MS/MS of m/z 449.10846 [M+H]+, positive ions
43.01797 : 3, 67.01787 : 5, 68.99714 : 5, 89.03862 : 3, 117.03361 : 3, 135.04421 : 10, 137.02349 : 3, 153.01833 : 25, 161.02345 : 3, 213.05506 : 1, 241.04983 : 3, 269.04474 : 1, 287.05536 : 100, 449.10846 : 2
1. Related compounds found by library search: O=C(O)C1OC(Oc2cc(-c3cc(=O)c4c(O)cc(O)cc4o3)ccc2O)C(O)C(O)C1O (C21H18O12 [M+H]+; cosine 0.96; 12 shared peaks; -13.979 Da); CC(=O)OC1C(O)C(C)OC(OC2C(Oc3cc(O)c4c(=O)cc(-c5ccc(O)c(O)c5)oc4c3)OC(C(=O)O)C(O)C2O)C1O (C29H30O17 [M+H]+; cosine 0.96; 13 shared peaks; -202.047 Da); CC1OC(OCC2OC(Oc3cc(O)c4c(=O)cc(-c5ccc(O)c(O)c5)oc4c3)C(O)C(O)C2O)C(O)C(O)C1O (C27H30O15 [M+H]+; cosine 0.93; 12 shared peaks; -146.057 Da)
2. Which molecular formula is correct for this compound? C21H20O11
3. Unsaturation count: 12
4. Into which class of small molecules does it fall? Flavonoid glycosides
5. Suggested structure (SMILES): O=c1cc(-c2ccc(O)c(O)c2)oc2cc(OC3OC(CO)C(O)C(O)C3O)cc(O)c12
6. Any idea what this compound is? Cynaroside
7. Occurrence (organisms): Cynara cardunculus, Olea europaea, Daucus carota, among others
8. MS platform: Orbitrap ID-X, MSn scans merged into one pseudo-MS2
9. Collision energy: merged NCE 20/30/40/60
